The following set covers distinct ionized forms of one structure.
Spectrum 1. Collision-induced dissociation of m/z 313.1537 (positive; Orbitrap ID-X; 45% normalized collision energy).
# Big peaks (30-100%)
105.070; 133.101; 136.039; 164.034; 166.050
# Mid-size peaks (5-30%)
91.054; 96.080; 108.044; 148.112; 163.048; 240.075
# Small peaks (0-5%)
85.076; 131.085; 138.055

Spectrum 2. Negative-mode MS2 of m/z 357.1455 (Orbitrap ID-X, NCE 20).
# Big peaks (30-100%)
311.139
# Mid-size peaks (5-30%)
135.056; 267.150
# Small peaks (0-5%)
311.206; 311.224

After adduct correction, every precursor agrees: 312.1464 from 313.1537 as [M+H]+; 312.1473 from 357.1455 as [M+HCOO]-.
What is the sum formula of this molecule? C18H20N2O3
Assign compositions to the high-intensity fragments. from the [M+HCOO]- precursor, 311.139 C18H19N2O3-, 267.150 C17H19N2O-, 135.056 C7H7N2O-
Putative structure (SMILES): Cc1ncc(C(=O)O)cc1C(=O)NCc1ccc(C(C)C)cc1
